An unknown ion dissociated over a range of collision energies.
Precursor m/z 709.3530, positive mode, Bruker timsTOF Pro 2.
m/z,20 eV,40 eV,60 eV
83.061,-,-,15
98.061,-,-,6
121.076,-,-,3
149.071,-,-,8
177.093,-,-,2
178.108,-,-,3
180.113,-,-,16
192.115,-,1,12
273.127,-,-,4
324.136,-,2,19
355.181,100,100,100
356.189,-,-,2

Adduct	[2M+H]+
Formula	C16H26N4O3S
Smiles	CN1C(=O)CC(CNS(=O)(=O)CC2CCCC2)C1c1nccn1C
